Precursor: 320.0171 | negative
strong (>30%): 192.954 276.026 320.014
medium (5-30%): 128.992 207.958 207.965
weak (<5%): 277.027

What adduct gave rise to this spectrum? [M-H]-
Formulas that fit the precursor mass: C12H11Cl2F2N3O (-1.1 ppm), C12H13ClFNO4S (+1.8 ppm), C14H4FN7S (+3.4 ppm), C13H5F6NO2 (+6.0 ppm), C11H10F2NO6P (+9.3 ppm); 84 CHNOPSFCl formulas within 10 ppm
MolecularFormula: C12H13ClFNO4S
Which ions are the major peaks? 276.026 C11H12ClFNO2S-, 207.965 C6H4ClFNO2S-, 192.954 C6H3ClFO2S-, 128.992 C6H3ClF-
Which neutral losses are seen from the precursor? CO2 (carbon dioxide) to 276.026
Best-matching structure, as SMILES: O=C(O)C1CCN(S(=O)(=O)c2ccc(F)c(Cl)c2)CC1
Record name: 1-(3-chloro-4-fluorobenzenesulfonyl)piperidine-4-carboxylic acid
Instrument: Bruker timsTOF Pro 2
Collision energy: stepped 20/40 eV
CCS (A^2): 175.9
